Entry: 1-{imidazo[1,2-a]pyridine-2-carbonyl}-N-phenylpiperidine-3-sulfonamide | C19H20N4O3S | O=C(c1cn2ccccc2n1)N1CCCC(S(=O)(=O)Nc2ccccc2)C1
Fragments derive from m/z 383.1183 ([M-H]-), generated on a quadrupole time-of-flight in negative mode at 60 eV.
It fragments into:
90.0349 6 C6H4N-
91.0426 66 C6H5N-
92.0503 100 C6H6N-
Collision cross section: 186.2
